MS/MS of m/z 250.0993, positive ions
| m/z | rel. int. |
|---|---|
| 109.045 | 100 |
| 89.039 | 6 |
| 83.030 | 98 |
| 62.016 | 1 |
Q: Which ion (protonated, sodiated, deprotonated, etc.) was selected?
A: [M+H]+
Q: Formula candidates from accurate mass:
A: C14H16ClNO (-0.1 ppm), C12H12FN3O2 (+2.7 ppm), C11H17ClFNO2 (-4.7 ppm), C7H13ClFN7 (+6.1 ppm), C15H11N3O (+7.3 ppm); 14 CHNOPSFCl formulas within 10 ppm
Q: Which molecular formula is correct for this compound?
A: C12H12FN3O2
Q: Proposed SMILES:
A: Cc1nc(CNC(=O)c2cc(F)ccc2C)no1
Q: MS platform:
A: Bruker timsTOF Pro 2
Q: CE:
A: 60 eV
Q: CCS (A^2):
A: 222.1
